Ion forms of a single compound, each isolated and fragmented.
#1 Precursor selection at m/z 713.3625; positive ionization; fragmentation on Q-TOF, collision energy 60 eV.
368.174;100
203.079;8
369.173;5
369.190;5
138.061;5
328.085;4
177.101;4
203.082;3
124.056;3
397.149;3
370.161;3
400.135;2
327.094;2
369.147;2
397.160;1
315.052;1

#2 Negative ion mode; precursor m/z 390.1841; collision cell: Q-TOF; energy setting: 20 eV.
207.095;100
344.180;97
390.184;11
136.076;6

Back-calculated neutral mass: 345.1866 from 713.3625 as [2M+Na]+; 345.1859 from 390.1841 as [M+HCOO]-.
Determine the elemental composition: C19H24FN3O2
Which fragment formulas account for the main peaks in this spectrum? from the [2M+Na]+ precursor, 368.174 C19H24FN3NaO2+, 203.079 C9H12N2NaO2+, 177.101 C8H14N2NaO+
What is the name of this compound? 3-[1-(3-fluorophenyl)cyclobutyl]-1-[1-(2-methylcyclopropyl)-5-oxopyrrolidin-3-yl]urea
Identify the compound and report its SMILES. CC1CC1N1CC(NC(=O)NC2(c3cccc(F)c3)CCC2)CC1=O
